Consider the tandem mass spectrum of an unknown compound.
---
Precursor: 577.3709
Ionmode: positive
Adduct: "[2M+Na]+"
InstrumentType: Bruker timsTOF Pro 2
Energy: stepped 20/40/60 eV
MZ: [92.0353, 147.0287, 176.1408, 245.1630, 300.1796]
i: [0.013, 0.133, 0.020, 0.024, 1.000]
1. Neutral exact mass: 277.1903
2. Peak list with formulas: 300.1796 C14H23N5NaO+; 147.0287 C4H4N4NaO+
3. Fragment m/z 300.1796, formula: C14H23N5NaO+
4. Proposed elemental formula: C14H23N5O
5. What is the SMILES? CC(C)C1N(C(=O)Nc2cn(C)nn2)CC12CCCC2
